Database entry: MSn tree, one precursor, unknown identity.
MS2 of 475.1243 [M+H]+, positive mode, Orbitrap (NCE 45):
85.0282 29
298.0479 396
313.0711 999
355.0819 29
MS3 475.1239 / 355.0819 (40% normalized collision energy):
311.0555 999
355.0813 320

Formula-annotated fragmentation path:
C23H23O11+, minus C4H8O4 gives C19H15O7+
FORMULA: C23H22O11
SMILES: c1(-c2coc3cc4c(c(OC)c3c2=O)OCO4)ccc(OC2OC(CO)C(O)C(O)C2O)cc1
NAME: 5-Methoxy-4'-(beta-D-glucopyranosyloxy)-6,7-(methylenedioxy)isoflavone
MAIN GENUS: Iris
